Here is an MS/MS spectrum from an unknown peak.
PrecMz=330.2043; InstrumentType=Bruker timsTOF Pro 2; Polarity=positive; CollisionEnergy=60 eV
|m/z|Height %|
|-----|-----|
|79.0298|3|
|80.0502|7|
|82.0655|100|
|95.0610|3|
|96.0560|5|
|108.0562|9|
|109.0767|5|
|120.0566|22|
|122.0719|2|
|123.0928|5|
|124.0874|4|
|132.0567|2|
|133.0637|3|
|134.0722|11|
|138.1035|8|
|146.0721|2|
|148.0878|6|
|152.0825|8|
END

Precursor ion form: [M+H]+
Top-ranked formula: C16H23N7O
Compound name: 2-{3-[(pyrimidin-2-yl)amino]pyrrolidin-1-yl}-N-(1,3,5-trimethyl-1H-pyrazol-4-yl)acetamide
Canonical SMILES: Cc1nn(C)c(C)c1NC(=O)CN1CCC(Nc2ncccn2)C1
